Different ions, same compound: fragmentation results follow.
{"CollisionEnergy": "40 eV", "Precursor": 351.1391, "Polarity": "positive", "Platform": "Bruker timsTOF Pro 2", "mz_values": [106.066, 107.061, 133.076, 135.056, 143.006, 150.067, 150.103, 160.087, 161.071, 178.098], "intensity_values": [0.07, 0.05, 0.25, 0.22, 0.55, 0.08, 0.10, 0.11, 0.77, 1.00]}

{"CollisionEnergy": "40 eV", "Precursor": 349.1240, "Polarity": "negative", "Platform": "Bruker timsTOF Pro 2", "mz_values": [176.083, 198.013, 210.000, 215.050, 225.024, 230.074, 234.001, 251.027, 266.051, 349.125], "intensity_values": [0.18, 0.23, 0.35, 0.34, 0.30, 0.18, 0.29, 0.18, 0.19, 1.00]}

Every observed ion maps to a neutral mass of 350.1318 from 351.1391 as [M+H]+; 350.1313 from 349.1240 as [M-H]-.
Q: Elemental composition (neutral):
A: C17H20ClFN4O
Q: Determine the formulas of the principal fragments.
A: from the [M+H]+ precursor, 178.098 C9H12N3O+, 161.071 C9H9N2O+, 143.006 C7H5ClF+, 135.056 C7H7N2O+, 133.076 C8H9N2+
Q: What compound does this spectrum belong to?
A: N-[(4-chloro-3-fluorophenyl)methyl]-N-methyl-5-(piperidin-2-yl)-1H-pyrazole-4-carboxamide
Q: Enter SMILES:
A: CN(Cc1ccc(Cl)c(F)c1)C(=O)c1cn[nH]c1C1CCCCN1
